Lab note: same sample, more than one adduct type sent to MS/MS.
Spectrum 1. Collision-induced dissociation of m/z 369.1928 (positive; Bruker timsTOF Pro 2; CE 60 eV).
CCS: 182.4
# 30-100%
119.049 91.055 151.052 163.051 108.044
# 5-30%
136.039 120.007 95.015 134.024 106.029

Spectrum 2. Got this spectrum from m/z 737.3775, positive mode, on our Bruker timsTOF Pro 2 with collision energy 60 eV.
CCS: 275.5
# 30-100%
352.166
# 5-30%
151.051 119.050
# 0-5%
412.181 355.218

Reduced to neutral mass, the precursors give 368.1855 from 369.1928 as [M+H]+, 368.1851 from 737.3775 as [2M+H]+.
Formula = C20H24N4O3
Fragments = from the [M+H]+ precursor, 163.051 C8H7N2O2+; 151.052 C7H7N2O2+; 119.049 C8H7O+; 108.044 C6H6NO+; 91.055 C7H7+
Smiles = Cc1ccc(C(=O)NC2CCN(C(=O)c3cc(C(N)=O)cn3C)CC2)cc1
